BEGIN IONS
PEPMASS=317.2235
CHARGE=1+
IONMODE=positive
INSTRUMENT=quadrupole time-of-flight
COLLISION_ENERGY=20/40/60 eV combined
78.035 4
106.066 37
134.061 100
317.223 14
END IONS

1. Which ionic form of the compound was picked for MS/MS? [M+H]+
2. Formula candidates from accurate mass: C18H33ClO2 (-2.2 ppm), C19H28N2O2 (+3.6 ppm), C14H26F2N6 (-7.8 ppm); 13 CHNOPSFCl formulas within 10 ppm
3. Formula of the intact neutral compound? C19H28N2O2
4. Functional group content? amide, pyridine
5. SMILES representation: C12(CCCCC1)C(NC(=O)CCc1ccccn1)CC2OCC
